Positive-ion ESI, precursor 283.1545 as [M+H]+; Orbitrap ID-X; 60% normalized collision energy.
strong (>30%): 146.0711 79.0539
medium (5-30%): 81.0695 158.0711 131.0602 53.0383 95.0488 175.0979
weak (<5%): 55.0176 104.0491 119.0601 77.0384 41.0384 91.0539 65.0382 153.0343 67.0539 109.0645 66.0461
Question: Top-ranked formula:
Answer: C16H18N4O
Question: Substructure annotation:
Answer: amide, benzene ring
Question: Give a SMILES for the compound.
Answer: O=C(NCc1nncn1-c1ccccc1)C1CC12CCC2
